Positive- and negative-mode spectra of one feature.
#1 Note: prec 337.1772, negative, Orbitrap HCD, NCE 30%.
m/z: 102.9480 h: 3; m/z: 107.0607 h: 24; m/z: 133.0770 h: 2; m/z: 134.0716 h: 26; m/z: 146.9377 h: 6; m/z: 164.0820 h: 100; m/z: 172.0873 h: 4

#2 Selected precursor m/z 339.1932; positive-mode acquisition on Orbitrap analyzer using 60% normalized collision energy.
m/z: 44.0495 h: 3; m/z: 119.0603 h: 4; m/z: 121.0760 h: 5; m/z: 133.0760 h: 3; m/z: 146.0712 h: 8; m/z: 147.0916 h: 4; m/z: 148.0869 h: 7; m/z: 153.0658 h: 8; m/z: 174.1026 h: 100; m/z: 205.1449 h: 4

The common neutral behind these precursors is 338.1845 from 337.1772 as [M-H]-, 338.1859 from 339.1932 as [M+H]+.
Chemical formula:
C18H22N6O
Write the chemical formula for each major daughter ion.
from the [M+H]+ precursor, 205.1449 C11H17N4+; 174.1026 C10H12N3+; 148.0869 C8H10N3+; 146.0712 C8H8N3+; 121.0760 C7H9N2+
Deduced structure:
CN(C(=O)c1cc(C2CC2)[nH]n1)C1CN(c2cc3c(nn2)CCC3)C1
